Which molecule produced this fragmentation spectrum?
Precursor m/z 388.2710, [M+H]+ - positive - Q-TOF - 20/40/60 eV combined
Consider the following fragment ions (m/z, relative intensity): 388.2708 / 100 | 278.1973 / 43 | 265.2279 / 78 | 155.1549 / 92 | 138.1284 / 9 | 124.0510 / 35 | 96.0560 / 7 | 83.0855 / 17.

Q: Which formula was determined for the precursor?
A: C21H34N5O2+
Q: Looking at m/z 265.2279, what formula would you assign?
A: C16H29N2O+
Q: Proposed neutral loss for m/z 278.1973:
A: C7H10O
Q: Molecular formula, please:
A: C21H33N5O2
Q: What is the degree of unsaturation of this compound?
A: 8
Q: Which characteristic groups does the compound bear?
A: amide; piperidine; pyrrolidine
Q: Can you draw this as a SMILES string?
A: Cc1n[nH]c(CC(=O)N2CCCC(C3CCN(C(=O)C4CCCCC4)C3)C2)n1
